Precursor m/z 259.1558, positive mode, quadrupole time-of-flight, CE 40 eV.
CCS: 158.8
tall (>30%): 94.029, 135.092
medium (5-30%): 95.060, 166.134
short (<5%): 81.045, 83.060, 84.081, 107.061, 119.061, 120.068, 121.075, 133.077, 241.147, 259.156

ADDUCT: [M+H]+
FORMULA: C14H18N4O
SMILES: CN(CC1CCc2nccn2C1)C(=O)c1cc[nH]c1
NAME: N-({5H,6H,7H,8H-imidazo[1,2-a]pyridin-6-yl}methyl)-N-methyl-1H-pyrrole-3-carboxamide
